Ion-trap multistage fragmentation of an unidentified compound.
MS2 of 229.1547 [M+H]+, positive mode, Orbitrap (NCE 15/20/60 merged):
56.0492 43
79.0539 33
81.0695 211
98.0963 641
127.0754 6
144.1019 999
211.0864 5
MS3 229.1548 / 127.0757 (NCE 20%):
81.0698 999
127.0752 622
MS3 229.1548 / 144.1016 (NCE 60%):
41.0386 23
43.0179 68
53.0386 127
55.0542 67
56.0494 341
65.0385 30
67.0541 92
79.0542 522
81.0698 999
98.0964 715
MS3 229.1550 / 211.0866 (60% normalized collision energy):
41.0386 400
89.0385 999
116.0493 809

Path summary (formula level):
C11H21N2O3+, minus C4H10N2O gives C7H11O2+
C11H21N2O3+, minus C4H7NO gives C7H14NO2+
Q: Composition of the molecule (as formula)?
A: C11H20N2O3
Q: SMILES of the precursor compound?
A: CC(C)NC(=O)NC1(C(=O)O)CCCCC1
